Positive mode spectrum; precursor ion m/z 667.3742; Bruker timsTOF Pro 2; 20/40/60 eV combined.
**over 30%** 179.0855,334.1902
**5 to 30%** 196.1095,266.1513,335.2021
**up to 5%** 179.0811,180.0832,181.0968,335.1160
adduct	[2M+H]+
formula	C21H23N3O
smiles	CC(C)C(=O)NCc1ccccc1-c1ccc(Cn2ccnc2)cc1
name	N-({4'-[(1H-imidazol-1-yl)methyl]-[1,1'-biphenyl]-2-yl}methyl)-2-methylpropanamide
